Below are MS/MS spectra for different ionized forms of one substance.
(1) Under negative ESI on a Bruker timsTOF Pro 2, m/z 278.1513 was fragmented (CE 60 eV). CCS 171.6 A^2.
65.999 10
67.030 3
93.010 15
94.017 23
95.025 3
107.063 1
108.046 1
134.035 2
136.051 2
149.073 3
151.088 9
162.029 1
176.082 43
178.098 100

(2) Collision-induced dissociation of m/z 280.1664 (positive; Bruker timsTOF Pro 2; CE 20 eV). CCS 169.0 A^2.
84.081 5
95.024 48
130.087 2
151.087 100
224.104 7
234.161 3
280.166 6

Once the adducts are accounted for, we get 279.1586 from 278.1513 as [M-H]-, 279.1591 from 280.1664 as [M+H]+.
{"formula": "C14H21N3O3", "fragments": "from the [M-H]- precursor, 178.098 C9H12N3O-; 176.082 C9H10N3O-; 94.017 C4H2N2O-; 93.010 C4HN2O-; 65.999 C3NO-", "smiles": "CC(C)(C)n1cc(C(=O)N2CCCCC2C(=O)O)cn1", "name": "(2R)-1-(1-tert-butyl-1H-pyrazole-4-carbonyl)piperidine-2-carboxylic acid"}
